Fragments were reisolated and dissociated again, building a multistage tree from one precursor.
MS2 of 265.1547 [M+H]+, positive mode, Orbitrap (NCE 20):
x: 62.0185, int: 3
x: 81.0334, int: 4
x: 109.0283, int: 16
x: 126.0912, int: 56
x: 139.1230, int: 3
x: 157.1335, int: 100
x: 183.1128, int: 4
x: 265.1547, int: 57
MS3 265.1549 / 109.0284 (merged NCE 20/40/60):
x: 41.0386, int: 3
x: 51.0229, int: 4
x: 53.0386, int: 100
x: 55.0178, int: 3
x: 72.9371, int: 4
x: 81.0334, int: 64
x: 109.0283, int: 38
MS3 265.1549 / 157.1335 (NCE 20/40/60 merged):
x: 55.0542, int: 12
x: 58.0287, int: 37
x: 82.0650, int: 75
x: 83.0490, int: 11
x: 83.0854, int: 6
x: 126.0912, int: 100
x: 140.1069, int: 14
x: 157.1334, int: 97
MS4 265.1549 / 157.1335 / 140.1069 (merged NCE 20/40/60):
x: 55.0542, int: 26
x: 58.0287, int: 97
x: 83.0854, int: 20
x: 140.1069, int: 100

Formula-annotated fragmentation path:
C14H21N2O3+, minus C8H16N2O gives C6H5O2+
C14H21N2O3+, minus C6H4O2 gives C8H17N2O+, minus H3N gives C8H14NO+
Formula: C14H20N2O3
Smiles: O=C(CC1CCN(C(=O)Cc2ccoc2)CC1)NC
